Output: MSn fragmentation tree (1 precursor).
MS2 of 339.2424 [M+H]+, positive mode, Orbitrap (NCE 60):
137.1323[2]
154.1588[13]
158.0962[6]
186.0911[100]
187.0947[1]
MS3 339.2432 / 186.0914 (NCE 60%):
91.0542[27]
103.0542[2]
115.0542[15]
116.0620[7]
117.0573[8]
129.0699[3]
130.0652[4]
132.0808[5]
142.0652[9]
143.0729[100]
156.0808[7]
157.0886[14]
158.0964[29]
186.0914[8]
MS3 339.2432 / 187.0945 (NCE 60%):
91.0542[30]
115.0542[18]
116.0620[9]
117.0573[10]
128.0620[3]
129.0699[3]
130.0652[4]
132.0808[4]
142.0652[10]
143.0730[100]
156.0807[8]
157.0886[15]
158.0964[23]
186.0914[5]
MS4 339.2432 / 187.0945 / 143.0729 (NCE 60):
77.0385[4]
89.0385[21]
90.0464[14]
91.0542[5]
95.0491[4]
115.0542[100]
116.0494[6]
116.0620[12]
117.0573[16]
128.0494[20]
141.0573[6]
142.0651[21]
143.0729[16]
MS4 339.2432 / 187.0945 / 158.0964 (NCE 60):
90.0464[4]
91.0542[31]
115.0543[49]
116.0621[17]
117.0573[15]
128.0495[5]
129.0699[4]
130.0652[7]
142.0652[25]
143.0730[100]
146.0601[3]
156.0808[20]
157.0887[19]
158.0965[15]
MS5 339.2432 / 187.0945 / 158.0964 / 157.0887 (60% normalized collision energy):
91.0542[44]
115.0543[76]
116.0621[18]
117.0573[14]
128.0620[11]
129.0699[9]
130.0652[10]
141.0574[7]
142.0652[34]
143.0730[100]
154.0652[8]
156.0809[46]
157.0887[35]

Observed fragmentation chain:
C22H31N2O+, minus C10H19N gives C12H12NO+
- Formula: C22H30N2O
- Write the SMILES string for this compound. Cc1[nH]c2c(C)cccc2c(=O)c1CN1CC2(C)CC1CC(C)(C)C2
